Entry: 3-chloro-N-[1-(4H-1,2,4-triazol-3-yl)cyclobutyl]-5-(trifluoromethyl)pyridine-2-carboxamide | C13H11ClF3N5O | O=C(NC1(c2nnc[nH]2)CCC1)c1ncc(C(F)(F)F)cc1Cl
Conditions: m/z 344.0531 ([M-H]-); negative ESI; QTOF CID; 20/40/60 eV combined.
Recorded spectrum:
120.0563, 100 = C6H6N3- | 280.0471, 34 | 92.0249, 8 = C4H2N3- | 135.0302, 7 = C5H3N4O- | 93.0328, 7 | 179.9800, 2 | 308.0714, 2
CCS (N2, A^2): 178.0
